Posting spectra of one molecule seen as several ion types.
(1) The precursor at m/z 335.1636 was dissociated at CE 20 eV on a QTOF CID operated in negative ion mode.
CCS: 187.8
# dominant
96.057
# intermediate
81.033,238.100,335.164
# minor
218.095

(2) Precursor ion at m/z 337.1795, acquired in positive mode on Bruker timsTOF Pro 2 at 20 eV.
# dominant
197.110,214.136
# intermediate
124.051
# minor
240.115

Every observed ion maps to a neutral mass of 336.1709 from 335.1636 as [M-H]-; 336.1722 from 337.1795 as [M+H]+.
formula: C15H21FN6O2
fragments: from the [M-H]- precursor, 238.100 C11H13FN3O2-; 96.057 C4H6N3-; 81.033 C5H5O-
smiles: Cc1cc(CN2CC(F)CC2CNC(=O)Nc2ccnn2C)on1
